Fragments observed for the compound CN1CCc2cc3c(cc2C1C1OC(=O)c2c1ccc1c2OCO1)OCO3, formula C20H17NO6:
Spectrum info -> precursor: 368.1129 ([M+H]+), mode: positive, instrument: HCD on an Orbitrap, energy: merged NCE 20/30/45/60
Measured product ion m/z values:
(44.0494 0.231) C2H6N+ / (190.0862 0.316) C11H12NO2+ / (221.0599 0.176) C15H9O2+ / (249.0547 0.980) C16H9O3+ / (277.0497 1.000) C17H9O4+ / (279.0654 0.214) C17H11O4+ / (307.0602 0.826) C18H11O5+ / (368.1124 0.975) C20H18NO6+
